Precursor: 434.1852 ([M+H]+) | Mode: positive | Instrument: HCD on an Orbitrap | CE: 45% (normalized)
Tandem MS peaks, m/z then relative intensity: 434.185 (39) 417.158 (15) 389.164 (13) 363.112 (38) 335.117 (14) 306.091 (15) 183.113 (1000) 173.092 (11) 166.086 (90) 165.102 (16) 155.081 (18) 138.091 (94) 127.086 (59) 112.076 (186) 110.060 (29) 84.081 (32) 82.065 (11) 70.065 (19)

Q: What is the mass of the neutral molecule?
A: 433.1784
Q: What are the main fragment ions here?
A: 363.112 C16H19N4O4S+; 183.113 C9H15N2O2+; 166.086 C9H12NO2+; 138.091 C8H12NO+; 127.086 C6H11N2O+; 112.076 C6H10NO+; 84.081 C5H10N+
Q: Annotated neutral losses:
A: C4H9N (pyrrolidine) to 363.112
Q: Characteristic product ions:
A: 84.081 = tetrahydropyridinium (piperidine type)
Q: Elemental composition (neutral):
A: C20H27N5O4S
Q: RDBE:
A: 10
Q: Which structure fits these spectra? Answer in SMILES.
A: NC(=O)C1CCN(C(=O)CCn2cnc3cc(S(=O)(=O)N4CCCC4)ccc32)CC1
Q: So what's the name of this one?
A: 1-{3-[5-(PYRROLIDINE-1-SULFONYL)-1H-1,3-BENZODIAZOL-1-YL]PROPANOYL}PIPERIDINE-4-CARBOXAMIDE
